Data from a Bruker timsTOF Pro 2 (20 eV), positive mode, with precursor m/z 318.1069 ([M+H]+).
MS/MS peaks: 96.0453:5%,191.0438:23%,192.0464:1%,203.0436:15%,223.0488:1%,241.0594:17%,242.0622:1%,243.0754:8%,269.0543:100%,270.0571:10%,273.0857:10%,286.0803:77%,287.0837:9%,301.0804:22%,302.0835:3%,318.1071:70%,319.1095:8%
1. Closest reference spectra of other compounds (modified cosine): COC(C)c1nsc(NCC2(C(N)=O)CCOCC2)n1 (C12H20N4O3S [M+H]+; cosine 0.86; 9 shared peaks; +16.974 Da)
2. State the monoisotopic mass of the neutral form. 317.0987
3. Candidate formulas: C13H14F3N3O3 (+2.8 ppm), C8H15ClF3N7O (+5.5 ppm), C16H11N7O (-9.1 ppm); 53 CHNOPSFCl formulas within 10 ppm
4. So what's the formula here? C13H14F3N3O3
5. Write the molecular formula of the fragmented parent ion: C13H15F3N3O3+
6. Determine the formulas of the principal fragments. 301.0804 C13H12F3N2O3+; 286.0803 C12H11F3N3O2+; 273.0857 C12H12F3N2O2+; 269.0543 C12H8F3N2O2+; 241.0594 C11H8F3N2O+; 203.0436 C8H6F3N2O+; 191.0438 C7H6F3N2O+
7. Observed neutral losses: H3N (ammonia) to 301.0804, CH4O (methanol) to 286.0803, CH3NO (formamide (or NH3 + CO)) to 273.0857
8. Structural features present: ester, amide, methoxy, pyridine, pyrrolidine, trifluoromethyl
9. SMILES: COC(=O)c1ccc(C(F)(F)F)nc1N1CCC(C(N)=O)C1
